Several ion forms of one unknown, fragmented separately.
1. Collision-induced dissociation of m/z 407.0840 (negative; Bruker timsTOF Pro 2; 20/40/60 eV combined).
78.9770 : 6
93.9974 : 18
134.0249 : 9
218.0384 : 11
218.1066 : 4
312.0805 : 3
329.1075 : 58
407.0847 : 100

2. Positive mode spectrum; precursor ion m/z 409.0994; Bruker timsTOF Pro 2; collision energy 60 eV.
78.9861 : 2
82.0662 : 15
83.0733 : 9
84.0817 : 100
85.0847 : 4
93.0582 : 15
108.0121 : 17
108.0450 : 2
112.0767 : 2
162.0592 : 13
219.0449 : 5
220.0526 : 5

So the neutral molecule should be 408.0913 from 407.0840 as [M-H]-; 408.0921 from 409.0994 as [M+H]+.
- Candidate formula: C19H21ClN2O4S
- Exercise: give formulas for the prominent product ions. from the [M-H]- precursor, 329.1075 C18H18ClN2O2-; 218.1066 C12H14N2O2-; 218.0384 C12H9ClNO-; 134.0249 C7H4NO2-; 93.9974 CH4NO2S-
- Predicted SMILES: C1CC(C(=O)Nc2ccc(Oc3ccccc3Cl)cc2)CCN1S(C)(=O)=O
